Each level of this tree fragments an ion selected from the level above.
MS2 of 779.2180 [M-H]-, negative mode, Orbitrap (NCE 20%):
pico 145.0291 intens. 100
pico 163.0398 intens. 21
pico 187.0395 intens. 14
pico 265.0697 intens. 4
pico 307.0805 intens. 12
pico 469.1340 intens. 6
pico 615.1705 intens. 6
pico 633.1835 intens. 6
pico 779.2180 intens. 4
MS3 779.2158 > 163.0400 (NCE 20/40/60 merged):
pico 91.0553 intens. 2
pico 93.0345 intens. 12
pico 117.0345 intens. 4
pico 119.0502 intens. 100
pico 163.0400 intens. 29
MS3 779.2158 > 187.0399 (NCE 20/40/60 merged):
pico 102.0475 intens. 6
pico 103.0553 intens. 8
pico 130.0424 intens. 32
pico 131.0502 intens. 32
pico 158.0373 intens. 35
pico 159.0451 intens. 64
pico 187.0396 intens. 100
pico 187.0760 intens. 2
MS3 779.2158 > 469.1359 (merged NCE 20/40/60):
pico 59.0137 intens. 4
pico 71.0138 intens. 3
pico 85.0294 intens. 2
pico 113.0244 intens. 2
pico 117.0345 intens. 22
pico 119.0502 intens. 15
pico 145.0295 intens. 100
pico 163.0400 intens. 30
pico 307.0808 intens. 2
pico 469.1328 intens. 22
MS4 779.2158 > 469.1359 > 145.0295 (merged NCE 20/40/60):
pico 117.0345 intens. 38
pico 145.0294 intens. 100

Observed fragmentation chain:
C39H39O17- -(C30H32O14)-> C9H7O3-
C39H39O17- -(C28H32O14)-> C11H7O3-
C39H39O17- -(C18H14O5)-> C21H25O12- -(C12H20O10)-> C9H5O2-
1. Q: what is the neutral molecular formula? C39H40O17
2. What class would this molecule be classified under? Cinnamic acids and derivatives / Hydroxycinnamic acids and derivatives
3. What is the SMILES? O=C(C=Cc1ccc(O)cc1)OCC1OC(OC2(CO)OC(CO)C(OC(=O)C=Cc3ccc(O)cc3)C2O)C(OC(=O)C=Cc2ccc(O)cc2)C(O)C1O
4. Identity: Myricadenin A
